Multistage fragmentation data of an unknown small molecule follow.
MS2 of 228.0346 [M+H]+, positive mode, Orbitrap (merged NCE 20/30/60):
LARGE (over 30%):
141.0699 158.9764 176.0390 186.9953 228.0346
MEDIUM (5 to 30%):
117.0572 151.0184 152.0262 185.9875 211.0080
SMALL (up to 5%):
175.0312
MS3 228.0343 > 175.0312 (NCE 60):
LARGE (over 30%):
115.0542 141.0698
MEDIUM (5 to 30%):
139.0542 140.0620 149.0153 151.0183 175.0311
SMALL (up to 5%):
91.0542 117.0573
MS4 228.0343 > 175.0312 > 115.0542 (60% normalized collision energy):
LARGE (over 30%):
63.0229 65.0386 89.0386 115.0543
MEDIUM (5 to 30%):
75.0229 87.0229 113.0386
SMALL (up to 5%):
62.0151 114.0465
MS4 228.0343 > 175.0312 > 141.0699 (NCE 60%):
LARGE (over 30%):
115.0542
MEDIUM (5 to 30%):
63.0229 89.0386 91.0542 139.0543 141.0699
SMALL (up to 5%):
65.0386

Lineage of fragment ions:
C11H12Cl2N+ -(ClH4N)-> C11H8Cl+ -(C2HCl)-> C9H7+
- Suggest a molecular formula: C11H11Cl2N
- So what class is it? Organoheterocyclic compounds > Piperidines > Phenylpiperidines
- Molecular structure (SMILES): Clc1ccc(C23CNCC2C3)cc1Cl
- What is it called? Amitifadine
